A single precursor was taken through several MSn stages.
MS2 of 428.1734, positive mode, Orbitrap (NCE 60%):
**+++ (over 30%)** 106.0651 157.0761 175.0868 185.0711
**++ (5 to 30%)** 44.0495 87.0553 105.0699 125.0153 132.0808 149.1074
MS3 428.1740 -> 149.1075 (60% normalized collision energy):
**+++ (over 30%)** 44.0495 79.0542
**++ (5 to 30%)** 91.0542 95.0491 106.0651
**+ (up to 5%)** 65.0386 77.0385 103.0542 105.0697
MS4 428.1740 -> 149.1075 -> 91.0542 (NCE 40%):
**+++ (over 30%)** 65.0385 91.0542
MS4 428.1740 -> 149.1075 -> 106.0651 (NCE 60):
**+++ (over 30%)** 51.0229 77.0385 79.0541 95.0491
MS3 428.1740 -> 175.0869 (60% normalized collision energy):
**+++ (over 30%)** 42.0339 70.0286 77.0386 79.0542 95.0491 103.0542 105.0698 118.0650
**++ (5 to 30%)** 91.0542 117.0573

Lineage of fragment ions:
C23H27ClN3O3+ -(C14H14ClNO3)-> C9H13N2+ -(C2H6N2)-> C7H7+
C23H27ClN3O3+ -(C14H14ClNO3)-> C9H13N2+ -(C2H5N)-> C7H8N+
C23H27ClN3O3+ -(C13H16ClNO2)-> C10H11N2O+
- Which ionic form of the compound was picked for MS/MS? [M+H]+
- Neutral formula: C23H26ClN3O3
- Canonical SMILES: O=C1NCCN(C(=O)NCC2(c3cccc(Cl)c3)CCOCC2)C1c1ccccc1
